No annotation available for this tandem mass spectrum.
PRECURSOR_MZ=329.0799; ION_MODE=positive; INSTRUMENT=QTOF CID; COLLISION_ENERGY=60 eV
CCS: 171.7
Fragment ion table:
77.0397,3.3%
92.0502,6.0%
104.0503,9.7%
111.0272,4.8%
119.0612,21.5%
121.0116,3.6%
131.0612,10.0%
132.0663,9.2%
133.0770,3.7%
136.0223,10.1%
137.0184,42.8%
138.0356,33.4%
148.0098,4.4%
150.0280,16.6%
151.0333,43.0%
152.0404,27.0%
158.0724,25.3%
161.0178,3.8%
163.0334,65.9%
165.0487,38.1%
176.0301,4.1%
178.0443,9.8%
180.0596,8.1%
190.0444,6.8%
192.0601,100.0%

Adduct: [M+H]+
Formula: C12H11F3N6S
Groups: thiophene; pyrimidine; trifluoromethyl
Smiles: N(Cc1nc(C(F)(F)F)n[nH]1)c1ncnc2sc(C)c(C)c12
